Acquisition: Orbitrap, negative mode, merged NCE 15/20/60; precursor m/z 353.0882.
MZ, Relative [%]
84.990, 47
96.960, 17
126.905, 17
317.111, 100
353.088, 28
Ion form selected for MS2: [M+Cl]-. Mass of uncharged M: 318.1191. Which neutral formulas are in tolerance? C12H19F5N2S (-0.4 ppm), C19H20ClFO (+0.4 ppm), C14H17F3N2O3 (-1.0 ppm), C12H22N4O2S2 (+1.2 ppm), C11H24ClFN2O3S (+2.4 ppm); 29 CHNOPSFCl formulas within 5 ppm. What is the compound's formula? C14H17F3N2O3. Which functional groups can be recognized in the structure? alcohol; urea; benzene ring; piperidine; trifluoromethyl. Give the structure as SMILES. CC1(O)CCN(C(=O)Nc2ccc(OC(F)(F)F)cc2)CC1.
